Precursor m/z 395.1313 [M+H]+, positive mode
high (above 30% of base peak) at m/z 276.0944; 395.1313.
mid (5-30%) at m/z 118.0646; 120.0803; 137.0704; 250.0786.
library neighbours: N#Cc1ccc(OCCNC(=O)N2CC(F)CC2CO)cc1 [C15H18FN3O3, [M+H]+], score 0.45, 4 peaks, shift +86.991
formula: C21H16F2N4O2
groups: amide; urea; benzene ring; pyridine; aryl fluoride
name: 3,5-DIFLUORO-N-[6-(2-OXO-3-PHENYLIMIDAZOLIDIN-1-YL)PYRIDIN-3-YL]BENZAMIDE
smiles: O=C(Nc1ccc(N2CCN(c3ccccc3)C2=O)nc1)c1cc(F)cc(F)c1
instrument: Orbitrap ID-X
collision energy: 45% (normalized)
